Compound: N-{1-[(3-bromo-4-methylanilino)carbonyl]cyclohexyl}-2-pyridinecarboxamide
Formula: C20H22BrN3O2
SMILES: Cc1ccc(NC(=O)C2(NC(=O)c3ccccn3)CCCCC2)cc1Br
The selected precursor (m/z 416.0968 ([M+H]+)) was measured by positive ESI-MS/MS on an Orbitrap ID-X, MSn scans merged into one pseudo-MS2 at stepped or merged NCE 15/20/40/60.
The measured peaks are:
51.0229,3%|78.0338,33% C5H4N+|79.0541,6% C6H7+|81.0698,16% C6H9+|96.0443,54%|105.0446,3% C6H5N2+|106.0287,10% C6H4NO+|123.0552,9% C6H7N2O+|124.0392,18%|185.1073,16% C12H13N2+|203.1178,100% C12H15N2O+|231.1123,27% C13H15N2O2+
